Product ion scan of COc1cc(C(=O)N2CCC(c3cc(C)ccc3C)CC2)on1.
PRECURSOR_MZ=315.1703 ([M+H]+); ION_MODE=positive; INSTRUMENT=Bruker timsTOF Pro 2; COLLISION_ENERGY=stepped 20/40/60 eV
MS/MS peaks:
# > 30 %
209.0931 [C10H13N2O3+], 126.0192 [C5H4NO3+], 315.1712 [C18H23N2O3+]
# 5–30 %
119.0861 [C9H11+], 155.0457 [C6H7N2O3+], 143.0860 [C11H11+], 91.0547 [C7H7+]
# ≤ 5 %
145.1017 [C11H13+]
CCS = 181.2
